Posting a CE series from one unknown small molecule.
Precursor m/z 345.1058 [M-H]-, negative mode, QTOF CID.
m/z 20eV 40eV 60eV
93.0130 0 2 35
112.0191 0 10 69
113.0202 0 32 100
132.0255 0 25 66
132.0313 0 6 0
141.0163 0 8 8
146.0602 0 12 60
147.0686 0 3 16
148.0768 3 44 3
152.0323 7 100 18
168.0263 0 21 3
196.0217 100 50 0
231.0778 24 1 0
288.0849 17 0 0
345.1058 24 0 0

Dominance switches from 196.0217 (C9H4F2NO2-) to 113.0202 (C6H3F2-) across the collision energy range.
fragments	288.0849 C16H12F2NO2-, 231.0778 C12H11N2O3-, 196.0217 C9H4F2NO2-, 168.0263 C8H4F2NO-, 152.0323 C8H4F2N-, 148.0768 C9H10NO-, 147.0686 C9H9NO-, 146.0602 C9H8NO-
formula	C18H16F2N2O3
smiles	CN(C(=O)CNC(=O)c1ccc(F)c(F)c1)c1ccc2c(c1)CCO2
